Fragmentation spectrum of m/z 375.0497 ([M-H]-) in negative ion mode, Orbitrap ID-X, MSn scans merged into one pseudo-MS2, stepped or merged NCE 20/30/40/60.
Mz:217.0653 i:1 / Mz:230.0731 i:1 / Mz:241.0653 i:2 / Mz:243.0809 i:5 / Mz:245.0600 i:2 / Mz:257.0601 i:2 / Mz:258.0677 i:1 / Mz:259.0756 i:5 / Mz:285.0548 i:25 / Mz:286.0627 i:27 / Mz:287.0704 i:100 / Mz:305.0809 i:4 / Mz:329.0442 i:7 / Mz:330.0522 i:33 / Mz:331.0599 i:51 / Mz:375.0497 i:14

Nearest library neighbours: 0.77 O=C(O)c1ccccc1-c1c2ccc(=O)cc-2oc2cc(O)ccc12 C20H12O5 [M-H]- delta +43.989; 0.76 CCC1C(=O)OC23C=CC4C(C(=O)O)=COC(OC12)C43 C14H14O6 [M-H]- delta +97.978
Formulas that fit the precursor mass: C13H16N2O9S (-1.8 ppm), C15H5FN10O2 (-3.0 ppm), C21H12O7 (-3.5 ppm), C9H18ClFN6O3S2 (+4.1 ppm); 89 CHNOPSFCl formulas within 5 ppm
Elemental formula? C21H12O7
MS2 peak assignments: 331.0599 C20H11O5-, 330.0522 C20H10O5-, 329.0442 C20H9O5-, 287.0704 C19H11O3-, 286.0627 C19H10O3-, 285.0548 C19H9O3-, 259.0756 C18H11O2-, 243.0809 C18H11O-
So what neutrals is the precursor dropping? CO2 (carbon dioxide) to 331.0599; CH2O2 (formic acid (or H2O + CO)) to 329.0442
Inferred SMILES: O=C(O)c1ccc2c(c1)C1(OC2=O)c2ccc(O)cc2Oc2cc(O)ccc21
Can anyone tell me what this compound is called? 6-Carboxyfluorescein
